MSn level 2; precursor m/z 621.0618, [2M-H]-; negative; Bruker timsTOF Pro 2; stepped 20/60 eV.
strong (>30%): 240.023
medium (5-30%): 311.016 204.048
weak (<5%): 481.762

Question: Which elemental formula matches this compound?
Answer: C12H10ClF4NO2
Question: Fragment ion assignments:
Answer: 240.023 C11H8ClFNO2-
Question: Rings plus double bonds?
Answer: 6
Question: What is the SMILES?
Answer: O=C(c1ccc(F)cc1Cl)N1CCC(O)(C(F)(F)F)C1
